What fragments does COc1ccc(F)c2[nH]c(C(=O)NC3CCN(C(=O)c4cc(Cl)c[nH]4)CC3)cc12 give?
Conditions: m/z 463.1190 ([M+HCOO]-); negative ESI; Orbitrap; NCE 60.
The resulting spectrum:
149.0276|28, 164.0511|12 C9H7FNO-, 275.1069|100, 290.1305|19 C15H17FN3O2-
